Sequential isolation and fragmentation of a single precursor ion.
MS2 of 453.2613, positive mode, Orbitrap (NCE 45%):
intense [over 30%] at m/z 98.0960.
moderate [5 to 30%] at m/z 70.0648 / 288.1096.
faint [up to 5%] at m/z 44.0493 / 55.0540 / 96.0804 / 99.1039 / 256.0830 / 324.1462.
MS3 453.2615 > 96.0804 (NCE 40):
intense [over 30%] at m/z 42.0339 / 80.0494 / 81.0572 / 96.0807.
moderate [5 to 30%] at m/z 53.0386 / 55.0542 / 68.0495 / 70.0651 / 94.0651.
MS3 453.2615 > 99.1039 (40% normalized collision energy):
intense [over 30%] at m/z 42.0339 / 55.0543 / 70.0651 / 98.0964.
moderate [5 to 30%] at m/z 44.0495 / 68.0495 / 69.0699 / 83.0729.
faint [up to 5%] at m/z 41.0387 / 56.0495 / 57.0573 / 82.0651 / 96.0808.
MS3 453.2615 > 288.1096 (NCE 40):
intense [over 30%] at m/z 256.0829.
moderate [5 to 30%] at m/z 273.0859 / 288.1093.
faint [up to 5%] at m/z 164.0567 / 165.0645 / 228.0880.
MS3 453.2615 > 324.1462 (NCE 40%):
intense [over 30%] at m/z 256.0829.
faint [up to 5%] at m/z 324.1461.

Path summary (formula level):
C24H33N6O3+ -(C18H23N5O3)-> C6H10N+
C24H33N6O3+ -(C18H20N5O3)-> C6H13N+
C24H33N6O3+ -(C11H19N)-> C13H14N5O3+
C24H33N6O3+ -(C7H15NO)-> C17H18N5O2+
ADDUCT	[M+H]+
FORMULA	C24H32N6O3
CLASS	Organoheterocyclic compounds > Imidazopyrimidines > Purines and purine derivatives
SMILES	COc1cc(OC2CCN(C)CC2)ccc1Nc1ncc2c(n1)n(C1CCCC1)c(=O)n2C
